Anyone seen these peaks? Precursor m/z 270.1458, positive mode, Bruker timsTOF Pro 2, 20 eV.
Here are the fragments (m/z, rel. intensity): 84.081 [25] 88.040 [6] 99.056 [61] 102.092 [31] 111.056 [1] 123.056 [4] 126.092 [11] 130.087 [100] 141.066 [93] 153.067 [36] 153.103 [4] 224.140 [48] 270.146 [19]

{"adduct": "[M+H]+", "precursor_ion": "C12H20N3O4+", "formula": "C12H19N3O4", "rdbe": "5", "groups": "carboxylic acid; amide; secondary amine", "smiles": "CCCC(NCCC(=O)Nc1cc(C)on1)C(=O)O"}
